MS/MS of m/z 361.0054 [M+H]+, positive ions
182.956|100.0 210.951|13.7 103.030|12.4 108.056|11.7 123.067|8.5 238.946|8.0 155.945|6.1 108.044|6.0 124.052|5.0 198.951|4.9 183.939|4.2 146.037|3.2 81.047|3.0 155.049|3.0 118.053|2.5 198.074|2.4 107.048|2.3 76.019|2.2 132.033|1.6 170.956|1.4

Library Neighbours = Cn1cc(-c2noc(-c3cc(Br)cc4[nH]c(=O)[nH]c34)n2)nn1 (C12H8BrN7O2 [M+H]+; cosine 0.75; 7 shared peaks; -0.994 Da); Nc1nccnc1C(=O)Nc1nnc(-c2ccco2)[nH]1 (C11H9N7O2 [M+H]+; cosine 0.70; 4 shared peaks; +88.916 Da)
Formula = C13H9BrN6O2
Precursor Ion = C13H10BrN6O2+
Rdbe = 12
Groups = benzene ring, imidazole, pyrazole, aryl bromide
Smiles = c1nn(C)cc1-c1noc(-c2cc(Br)cc3[nH]c(=O)[nH]c23)n1
Instrument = Bruker timsTOF Pro 2
Collision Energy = 60 eV
Ccs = 185.6
